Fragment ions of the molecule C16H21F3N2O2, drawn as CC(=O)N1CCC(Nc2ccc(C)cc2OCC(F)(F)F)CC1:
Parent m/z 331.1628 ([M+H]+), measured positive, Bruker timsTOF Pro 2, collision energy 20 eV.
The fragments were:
84.081 44 C5H10N+
114.092 2 C6H12NO+
126.092 100 C7H12NO+
206.079 4 C9H11F3NO+
218.079 46 C10H11F3NO+
331.163 52 C16H22F3N2O2+
Collision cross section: 170.4
